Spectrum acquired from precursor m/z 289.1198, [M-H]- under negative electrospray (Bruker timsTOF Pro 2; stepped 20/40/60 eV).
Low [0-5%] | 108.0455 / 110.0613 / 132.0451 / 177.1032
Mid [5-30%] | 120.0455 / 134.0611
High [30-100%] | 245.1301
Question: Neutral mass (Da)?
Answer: 290.1267
Question: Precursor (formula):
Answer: C15H17N2O4-
Question: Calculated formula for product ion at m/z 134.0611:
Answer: C8H8NO-
Question: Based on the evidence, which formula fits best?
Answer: C15H18N2O4
Question: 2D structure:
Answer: O=C(O)C1(C(=O)N2CCN(c3cccc(O)c3)CC2)CC1
